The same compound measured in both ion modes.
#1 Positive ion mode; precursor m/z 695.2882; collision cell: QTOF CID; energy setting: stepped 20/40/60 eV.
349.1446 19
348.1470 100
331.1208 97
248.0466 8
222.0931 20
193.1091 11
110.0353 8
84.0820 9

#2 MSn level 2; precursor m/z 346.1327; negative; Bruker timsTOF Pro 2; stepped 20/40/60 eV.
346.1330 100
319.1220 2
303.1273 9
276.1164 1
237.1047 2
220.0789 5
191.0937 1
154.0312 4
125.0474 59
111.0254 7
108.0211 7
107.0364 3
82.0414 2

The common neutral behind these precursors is 347.1405 from 695.2882 as [2M+H]+, 347.1400 from 346.1327 as [M-H]-.
{"formula": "C16H18FN5O3", "fragments": "from the [M-H]- precursor, 303.1273 C15H16FN4O2-, 220.0789 C12H11FNO2-, 154.0312 C7H5FNO2-, 125.0474 C4H5N4O-, 111.0254 C6H4FO-", "smiles": "O=C(c1c(O)cccc1F)N1CCC(n2cnc(C(N)=O)c2N)CC1"}
